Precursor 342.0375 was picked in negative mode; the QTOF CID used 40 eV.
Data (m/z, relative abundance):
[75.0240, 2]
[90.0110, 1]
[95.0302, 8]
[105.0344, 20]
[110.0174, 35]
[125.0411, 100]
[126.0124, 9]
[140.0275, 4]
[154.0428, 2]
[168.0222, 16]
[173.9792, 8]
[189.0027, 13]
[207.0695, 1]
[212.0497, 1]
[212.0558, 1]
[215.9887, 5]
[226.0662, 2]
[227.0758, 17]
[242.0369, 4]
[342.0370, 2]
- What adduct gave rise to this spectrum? [M-H]-
- Calc. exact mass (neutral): 343.0445
- Best-fit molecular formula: C15H15ClFNO3S
- Determine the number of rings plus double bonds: 8
- Tentative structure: COc1ccc(S(=O)(=O)Nc2c(C)cc(Cl)cc2C)c(F)c1
